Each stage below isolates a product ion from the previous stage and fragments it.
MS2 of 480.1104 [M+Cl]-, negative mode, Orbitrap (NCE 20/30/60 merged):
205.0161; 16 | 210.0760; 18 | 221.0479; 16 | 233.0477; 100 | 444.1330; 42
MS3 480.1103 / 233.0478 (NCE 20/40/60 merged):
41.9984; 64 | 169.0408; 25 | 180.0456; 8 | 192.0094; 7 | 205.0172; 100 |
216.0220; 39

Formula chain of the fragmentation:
C22H24Cl2N3O5-, minus C10H14ClNO4 gives C12H10ClN2O-
Formula: C22H24ClN3O5
Class: Organoheterocyclic compounds > Piperidines
Smiles: COc1cc(C(=O)N2CCC3(CC2)NC(=O)c2ccc(Cl)cc2N3)cc(OC)c1OC
Name: 7'-CHLORO-1-(3,4,5-TRIMETHOXYBENZOYL)-3',4'-DIHYDRO-1'H-SPIRO[PIPERIDINE-4,2'-QUINAZOLIN]-4'-ONE
